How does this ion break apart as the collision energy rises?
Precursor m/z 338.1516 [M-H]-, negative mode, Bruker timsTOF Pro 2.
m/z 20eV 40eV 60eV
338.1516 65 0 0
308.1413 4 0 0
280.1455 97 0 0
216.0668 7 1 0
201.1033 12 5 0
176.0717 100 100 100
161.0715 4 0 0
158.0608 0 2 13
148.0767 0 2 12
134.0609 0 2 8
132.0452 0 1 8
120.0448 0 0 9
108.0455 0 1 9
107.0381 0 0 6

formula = C19H21N3O3
smiles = CC(NC(=O)COc1cccc(N2CCCC2=O)c1)c1ccncc1
